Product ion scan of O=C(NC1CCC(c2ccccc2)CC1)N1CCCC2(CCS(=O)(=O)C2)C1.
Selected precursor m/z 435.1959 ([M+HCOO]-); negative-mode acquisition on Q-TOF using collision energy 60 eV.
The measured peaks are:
strong (>30%): 63.9618 160.0432 188.0763
